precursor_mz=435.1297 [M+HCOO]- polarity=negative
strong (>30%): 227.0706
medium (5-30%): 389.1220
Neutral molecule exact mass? 390.1315. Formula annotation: C20H22O8. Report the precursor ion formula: C21H23O10-. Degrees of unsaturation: 10. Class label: Stilbene glycosides. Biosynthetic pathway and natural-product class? Shikimates and Phenylpropanoids; Stilbenoids. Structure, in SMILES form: OCC1OC(Oc2cc(O)cc(C=Cc3ccc(O)cc3)c2)C(O)C(O)C1O. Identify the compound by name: Resveratrol 3-Glucoside. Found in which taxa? Vitis vinifera, Picea sitchensis, among others. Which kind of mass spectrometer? Orbitrap ID-X. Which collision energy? NCE 20%.
